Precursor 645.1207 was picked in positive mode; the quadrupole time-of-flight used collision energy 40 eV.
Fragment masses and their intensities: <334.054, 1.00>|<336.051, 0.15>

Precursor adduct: [2M+Na]+
Molecular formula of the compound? C14H17NO3S2
Q: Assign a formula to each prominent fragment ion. 334.054 C14H17NNaO3S2+
